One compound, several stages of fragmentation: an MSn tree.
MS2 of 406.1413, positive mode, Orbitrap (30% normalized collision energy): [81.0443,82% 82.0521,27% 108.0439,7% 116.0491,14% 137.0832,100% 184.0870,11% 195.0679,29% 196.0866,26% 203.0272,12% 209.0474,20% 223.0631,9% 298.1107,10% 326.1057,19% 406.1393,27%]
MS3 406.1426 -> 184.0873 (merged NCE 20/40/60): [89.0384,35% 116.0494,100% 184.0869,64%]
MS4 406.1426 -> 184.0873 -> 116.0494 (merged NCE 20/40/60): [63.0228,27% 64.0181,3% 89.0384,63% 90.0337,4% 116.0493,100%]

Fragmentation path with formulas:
C22H21ClN5O+ -(C11H11ClN2O)-> C11H10N3+ -(C3H4N2)-> C8H6N+
1. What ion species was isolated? [M+H]+
2. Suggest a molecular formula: C22H20ClN5O
3. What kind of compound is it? Piperazines
4. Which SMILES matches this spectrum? c1(N2CCN(Cc3cncn3Cc3ccc(C#N)cc3)CC2=O)cccc(Cl)c1
